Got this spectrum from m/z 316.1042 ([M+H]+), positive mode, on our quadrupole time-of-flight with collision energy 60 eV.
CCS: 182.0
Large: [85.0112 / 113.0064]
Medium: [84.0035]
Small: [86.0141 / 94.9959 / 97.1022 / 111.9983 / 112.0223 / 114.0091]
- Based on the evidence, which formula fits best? C14H21NO3S2
- Putative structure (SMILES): CC1CCC(C(=O)NCc2ccc(S(C)(=O)=O)s2)CC1
